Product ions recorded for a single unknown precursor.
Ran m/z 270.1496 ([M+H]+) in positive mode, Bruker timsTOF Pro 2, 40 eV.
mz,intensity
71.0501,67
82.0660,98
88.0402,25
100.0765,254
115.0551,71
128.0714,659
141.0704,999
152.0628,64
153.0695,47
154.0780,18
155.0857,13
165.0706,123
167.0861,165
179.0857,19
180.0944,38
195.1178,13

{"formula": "C17H19NO2", "rdbe": "9", "smiles": "O=C(O)CN1CCCC1Cc1ccc2ccccc2c1"}
